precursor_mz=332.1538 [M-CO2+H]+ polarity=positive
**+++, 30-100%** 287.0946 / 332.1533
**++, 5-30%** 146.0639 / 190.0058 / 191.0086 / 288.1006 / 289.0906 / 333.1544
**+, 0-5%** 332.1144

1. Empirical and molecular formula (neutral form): C19H22ClN3O3
2. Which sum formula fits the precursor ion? C18H23ClN3O+
3. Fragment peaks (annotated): 287.0946 C16H16ClN2O+, 190.0058 C10H5ClNO+
4. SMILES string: CN(CC(=O)O)C1CCCN(C(=O)c2ccc(Cl)c3cccnc23)CC1
5. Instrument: Bruker timsTOF Pro 2
6. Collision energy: 20 eV
